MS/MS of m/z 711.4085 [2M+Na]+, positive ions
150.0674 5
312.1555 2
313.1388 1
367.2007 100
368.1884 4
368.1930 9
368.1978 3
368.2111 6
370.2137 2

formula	C20H28N2O3
instrument	Bruker timsTOF Pro 2
collision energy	60 eV
ccs	269.8
